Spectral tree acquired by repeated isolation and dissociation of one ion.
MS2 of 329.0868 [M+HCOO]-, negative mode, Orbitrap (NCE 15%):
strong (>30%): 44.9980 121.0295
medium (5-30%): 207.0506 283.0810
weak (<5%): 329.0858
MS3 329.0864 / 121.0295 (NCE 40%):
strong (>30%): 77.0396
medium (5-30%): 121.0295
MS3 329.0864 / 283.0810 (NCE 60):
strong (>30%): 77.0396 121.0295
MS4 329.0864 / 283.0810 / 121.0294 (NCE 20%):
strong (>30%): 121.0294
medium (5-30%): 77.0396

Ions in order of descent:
C14H17O9-, minus C7H12O7 gives C7H5O2-
C14H17O9-, minus CH2O2 gives C13H15O7-, minus C6H10O5 gives C7H5O2-
{"formula": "C13H16O7", "class": "Organooxygen compounds / Carbohydrates and carbohydrate conjugates", "smiles": "C1(CO)OC(OC(=O)c2ccccc2)C(O)C(O)C1O", "name": "periplanetin"}
